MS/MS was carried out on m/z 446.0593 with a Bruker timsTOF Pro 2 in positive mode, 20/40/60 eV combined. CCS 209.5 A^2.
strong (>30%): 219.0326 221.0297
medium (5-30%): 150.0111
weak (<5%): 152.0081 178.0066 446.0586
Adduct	[M+H]+
Candidate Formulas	C20H14Cl2FN5O2 (+2.6 ppm), C21H11F4N3O2S (+2.7 ppm), C16H17F5NO4PS (-3.6 ppm), C23H13Cl2N5O (+5.2 ppm), C17H16N7O2PS2 (-5.5 ppm); 337 CHNOPSFCl formulas within 10 ppm
Formula	C20H14Cl2FN5O2
Smiles	Cc1nn(-c2ccc(Cl)cc2)cc1C(=O)NCc1noc(-c2ccc(Cl)cc2F)n1
